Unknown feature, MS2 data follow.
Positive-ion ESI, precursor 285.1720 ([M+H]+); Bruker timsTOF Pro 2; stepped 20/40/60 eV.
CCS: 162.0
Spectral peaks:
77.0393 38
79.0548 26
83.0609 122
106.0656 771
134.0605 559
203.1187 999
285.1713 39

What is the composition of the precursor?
C16H21N4O+
Annotation, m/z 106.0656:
C7H8N+
Which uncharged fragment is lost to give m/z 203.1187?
C4H6N2
Proposed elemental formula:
C16H20N4O
Double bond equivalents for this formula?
9
Which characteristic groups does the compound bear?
amide; tertiary amine; benzene ring; pyrrolidine; imidazole
Which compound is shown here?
4-{[2-(1-methyl-1H-imidazol-2-yl)pyrrolidin-1-yl]methyl}benzamide
Report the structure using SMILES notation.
Cn1ccnc1C1CCCN1Cc1ccc(C(N)=O)cc1
